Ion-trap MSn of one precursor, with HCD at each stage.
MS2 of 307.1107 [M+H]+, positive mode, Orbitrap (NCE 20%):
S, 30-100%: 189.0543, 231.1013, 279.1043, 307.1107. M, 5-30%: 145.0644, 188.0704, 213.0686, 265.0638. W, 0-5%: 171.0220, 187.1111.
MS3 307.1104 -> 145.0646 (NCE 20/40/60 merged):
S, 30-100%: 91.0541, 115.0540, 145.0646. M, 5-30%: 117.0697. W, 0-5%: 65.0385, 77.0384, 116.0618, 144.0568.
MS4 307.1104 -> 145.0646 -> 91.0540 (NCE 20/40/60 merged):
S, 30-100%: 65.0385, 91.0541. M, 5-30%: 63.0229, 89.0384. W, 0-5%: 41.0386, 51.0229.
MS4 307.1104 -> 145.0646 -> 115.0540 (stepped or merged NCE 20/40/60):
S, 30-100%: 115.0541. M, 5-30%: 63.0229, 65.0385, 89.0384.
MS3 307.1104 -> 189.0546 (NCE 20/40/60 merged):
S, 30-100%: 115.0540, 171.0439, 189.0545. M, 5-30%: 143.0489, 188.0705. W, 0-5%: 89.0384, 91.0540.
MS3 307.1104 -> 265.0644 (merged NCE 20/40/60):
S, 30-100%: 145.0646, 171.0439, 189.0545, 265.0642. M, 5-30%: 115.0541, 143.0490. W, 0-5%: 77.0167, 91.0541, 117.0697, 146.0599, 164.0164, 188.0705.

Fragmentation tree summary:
C15H19N2O3S+ -(C5H10N2O2S)-> C10H9O+ -(C3H2O)-> C7H7+
C15H19N2O3S+ -(C5H10N2O2S)-> C10H9O+ -(CH2O)-> C9H7+
C15H19N2O3S+ -(C4H10N2S)-> C11H9O3+
C15H19N2O3S+ -(C3H6)-> C12H13N2O3S+
Which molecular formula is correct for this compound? C15H18N2O3S. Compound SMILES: CC(C)OC(=O)C1C2NC(=S)NC1(C)Oc1ccccc12.
